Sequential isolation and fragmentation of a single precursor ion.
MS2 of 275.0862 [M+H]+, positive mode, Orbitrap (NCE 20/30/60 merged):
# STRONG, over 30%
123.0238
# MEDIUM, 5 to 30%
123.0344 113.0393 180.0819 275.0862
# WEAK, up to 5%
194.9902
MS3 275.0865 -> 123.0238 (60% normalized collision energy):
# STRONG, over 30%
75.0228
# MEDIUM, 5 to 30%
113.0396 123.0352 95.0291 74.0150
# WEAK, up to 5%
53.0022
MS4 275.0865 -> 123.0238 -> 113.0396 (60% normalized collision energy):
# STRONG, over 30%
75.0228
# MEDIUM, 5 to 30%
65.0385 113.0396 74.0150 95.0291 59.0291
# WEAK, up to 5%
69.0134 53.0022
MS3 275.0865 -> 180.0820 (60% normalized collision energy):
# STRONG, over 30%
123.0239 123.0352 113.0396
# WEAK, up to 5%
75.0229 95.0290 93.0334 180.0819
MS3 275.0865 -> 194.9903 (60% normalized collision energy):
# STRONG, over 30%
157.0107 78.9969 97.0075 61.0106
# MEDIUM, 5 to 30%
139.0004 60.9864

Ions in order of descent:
C11H16FN2O3S+ -(C4H12N2O2S)-> C7H4FO+
C11H16FN2O3S+ -(CH5NO2S)-> C10H11FNO+
Formula: C11H15FN2O3S
Tentative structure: CN(CCNS(C)(=O)=O)C(=O)c1ccc(F)cc1
